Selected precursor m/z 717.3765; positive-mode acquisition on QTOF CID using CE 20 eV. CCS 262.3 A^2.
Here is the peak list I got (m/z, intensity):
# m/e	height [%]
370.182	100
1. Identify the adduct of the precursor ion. [2M+Na]+
2. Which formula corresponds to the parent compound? C15H24F3N5O
3. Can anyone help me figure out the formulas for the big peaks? 370.182 C15H24F3N5NaO+
